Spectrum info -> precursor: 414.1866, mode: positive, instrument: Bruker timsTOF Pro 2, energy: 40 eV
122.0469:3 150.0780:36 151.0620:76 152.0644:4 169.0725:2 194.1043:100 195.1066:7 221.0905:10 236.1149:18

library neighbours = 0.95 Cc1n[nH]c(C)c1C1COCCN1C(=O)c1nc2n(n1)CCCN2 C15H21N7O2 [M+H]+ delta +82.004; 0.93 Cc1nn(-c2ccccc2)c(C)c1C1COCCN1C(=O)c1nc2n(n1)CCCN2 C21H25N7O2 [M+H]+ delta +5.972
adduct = [M+H]+
neutral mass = 413.1787
candidate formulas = C17H22F3N7O2 (+1.5 ppm), C17H25F2N7OS (-3.9 ppm), C14H29ClFN7O2S (+4.2 ppm); 110 CHNOPSFCl formulas within 10 ppm
formula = C17H22F3N7O2
groups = amide, morpholine, pyrazole, trifluoromethyl
smiles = C(F)(F)(F)Cn1nc(C)c(C2COCCN2C(=O)c2nc3n(n2)CCCN3)c1C
